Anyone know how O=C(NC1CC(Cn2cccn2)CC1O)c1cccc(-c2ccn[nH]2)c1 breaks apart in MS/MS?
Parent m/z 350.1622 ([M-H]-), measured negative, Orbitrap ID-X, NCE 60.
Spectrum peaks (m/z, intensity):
strong (>30%): 67.0294 41.9979
medium (5-30%): 143.0603 186.0664 83.0495 171.0555
